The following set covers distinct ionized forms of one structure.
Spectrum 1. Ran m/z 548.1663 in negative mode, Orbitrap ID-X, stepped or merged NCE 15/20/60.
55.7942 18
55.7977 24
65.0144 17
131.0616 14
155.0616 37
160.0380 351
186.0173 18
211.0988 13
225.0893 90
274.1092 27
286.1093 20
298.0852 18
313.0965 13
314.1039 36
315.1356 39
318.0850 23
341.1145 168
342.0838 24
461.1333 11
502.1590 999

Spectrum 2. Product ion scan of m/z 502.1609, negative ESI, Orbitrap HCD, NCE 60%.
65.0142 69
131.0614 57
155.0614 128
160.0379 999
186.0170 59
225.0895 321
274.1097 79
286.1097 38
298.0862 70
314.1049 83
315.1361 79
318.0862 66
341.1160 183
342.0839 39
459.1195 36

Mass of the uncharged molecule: 503.1681 from 548.1663 as [M+HCOO]-; 503.1682 from 502.1609 as [M-H]-.
{"formula": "C26H20F3N7O", "fragments": "from the [M-H]- precursor, 315.1361 C18H15N6-; 314.1049 C18H12N5O-; 225.0895 C11H9N6-; 186.0170 C8H3F3NO-; 160.0379 C7H5F3N-", "class": "Benzene and substituted derivatives / Anilides", "smiles": "c1cc(NC(=O)c2ccc(C)c(Nc3nc(-c4cccnc4)nc4c3cnn4C)c2)cc(C(F)(F)F)c1", "name": "NVP-BHG712"}
